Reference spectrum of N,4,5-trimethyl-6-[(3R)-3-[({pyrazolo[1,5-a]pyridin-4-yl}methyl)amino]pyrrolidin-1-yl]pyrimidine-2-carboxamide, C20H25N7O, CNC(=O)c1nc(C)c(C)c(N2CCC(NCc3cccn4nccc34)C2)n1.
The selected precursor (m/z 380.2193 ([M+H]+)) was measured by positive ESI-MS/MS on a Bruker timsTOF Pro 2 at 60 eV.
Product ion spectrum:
strong (>30%): 104.050 131.061
medium (5-30%): 77.039 78.035
Collision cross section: 183.3
